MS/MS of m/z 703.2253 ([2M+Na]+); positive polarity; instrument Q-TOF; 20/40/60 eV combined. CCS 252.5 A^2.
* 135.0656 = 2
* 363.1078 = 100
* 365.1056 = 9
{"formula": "C16H21ClN2O4", "rdbe": "7", "groups": "amide; methoxy; tertiary amine; benzene ring; pyrrolidine; aryl chloride", "smiles": "COCC1(C(N)=O)CCCN1Cc1cc2c(cc1Cl)OCCO2"}
